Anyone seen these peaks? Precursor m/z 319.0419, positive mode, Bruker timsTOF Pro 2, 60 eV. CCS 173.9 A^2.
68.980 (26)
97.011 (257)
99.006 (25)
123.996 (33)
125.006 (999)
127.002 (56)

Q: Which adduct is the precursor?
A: [M+H]+
Q: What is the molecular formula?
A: C14H11ClN4OS
Q: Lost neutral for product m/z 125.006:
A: C8H7ClN4
Q: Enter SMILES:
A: n1cnn(-c2ccc(Cl)cc2NC(=O)c2ccc(C)s2)c1
Q: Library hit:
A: N-[5-chloro-2-(1H-1,2,4-triazol-1-yl)phenyl]-5-methylthiophene-2-carboxamide
